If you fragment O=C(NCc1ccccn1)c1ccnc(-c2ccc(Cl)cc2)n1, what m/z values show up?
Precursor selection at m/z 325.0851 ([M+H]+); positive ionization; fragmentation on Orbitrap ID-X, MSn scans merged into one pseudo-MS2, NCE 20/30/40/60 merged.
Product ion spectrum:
strong [> 30 %]: 65.0385 110.0599 191.0369 307.0745 325.0848. medium [5–30 %]: 92.0494 135.0551 189.0213.
